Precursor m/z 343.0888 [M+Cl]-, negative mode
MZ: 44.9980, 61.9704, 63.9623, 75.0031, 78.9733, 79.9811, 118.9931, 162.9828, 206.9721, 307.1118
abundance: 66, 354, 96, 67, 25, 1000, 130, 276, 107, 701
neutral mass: 308.1195
formula: C15H20N2O3S
groups: amide, sulfonamide, benzene ring, pyrrolidine
smiles: Cc1cccc(C2(C(=O)N3CCC(S(N)(=O)=O)C3)CC2)c1
instrument: Orbitrap ID-X, MSn scans merged into one pseudo-MS2
collision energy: NCE 15/20/40/60 merged
